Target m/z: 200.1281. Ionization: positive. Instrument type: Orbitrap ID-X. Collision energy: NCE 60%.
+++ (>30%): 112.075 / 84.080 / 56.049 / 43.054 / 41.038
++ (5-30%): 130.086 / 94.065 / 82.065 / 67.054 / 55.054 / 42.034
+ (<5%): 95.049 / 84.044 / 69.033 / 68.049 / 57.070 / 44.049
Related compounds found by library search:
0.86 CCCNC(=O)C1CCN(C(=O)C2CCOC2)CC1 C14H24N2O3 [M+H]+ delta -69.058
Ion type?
[M+H]+
Which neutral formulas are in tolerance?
C10H17NO3 (-0.1 ppm)
Empirical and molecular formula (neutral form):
C10H17NO3
Main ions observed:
130.086 C6H12NO2+, 112.075 C6H10NO+, 94.065 C6H8N+, 84.080 C5H10N+, 56.049 C3H6N+, 55.054 C4H7+, 43.054 C3H7+, 41.038 C3H5+
What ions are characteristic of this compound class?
84.080 = tetrahydropyridinium (piperidine type)
Structure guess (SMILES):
CC(C)C(=O)N1CCC(C(=O)O)CC1
